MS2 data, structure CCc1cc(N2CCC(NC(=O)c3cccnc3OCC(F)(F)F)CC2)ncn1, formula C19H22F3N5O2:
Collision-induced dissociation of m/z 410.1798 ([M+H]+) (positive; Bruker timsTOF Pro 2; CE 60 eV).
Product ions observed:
96.0248:5 107.0609:4 108.0685:3 109.0740:5 121.0643:4 124.0880:7 136.0876:100 150.1037:7 162.1036:14 176.0329:10 184.0211:5 190.1345:21 203.0433:4 204.0276:89 205.1460:19 233.1405:19
